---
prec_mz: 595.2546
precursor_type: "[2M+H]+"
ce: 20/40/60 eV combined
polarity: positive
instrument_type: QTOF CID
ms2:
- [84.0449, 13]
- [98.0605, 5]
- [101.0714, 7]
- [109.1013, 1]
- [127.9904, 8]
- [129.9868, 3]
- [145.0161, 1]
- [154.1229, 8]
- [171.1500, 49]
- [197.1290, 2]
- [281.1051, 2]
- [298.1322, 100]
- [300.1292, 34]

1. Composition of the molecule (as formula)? C14H20ClN3O2
2. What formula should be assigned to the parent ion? C28H41Cl2N6O4+
3. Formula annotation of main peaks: 298.1322 C14H21ClN3O2+, 171.1500 C9H19N2O+, 154.1229 C9H16NO+, 127.9904 C5H3ClNO+, 84.0449 C4H6NO+
4. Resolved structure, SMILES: CC(C)(C)C1NC(=O)CCC1NC(=O)c1cc(Cl)c[nH]1
5. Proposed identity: N-[(2S,3R)-2-tert-butyl-6-oxopiperidin-3-yl]-4-chloro-1H-pyrrole-2-carboxamide
